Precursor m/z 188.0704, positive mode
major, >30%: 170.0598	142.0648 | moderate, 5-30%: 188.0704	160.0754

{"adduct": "[M+H]+", "neutral_mass": "187.0633", "formula": "C11H9NO2", "smiles": "c1ccc2cccnc2c1CC(=O)O", "name": "Quinolin-8-yl-acetic acid", "instrument": "Orbitrap ID-X", "collision_energy": "NCE 20"}
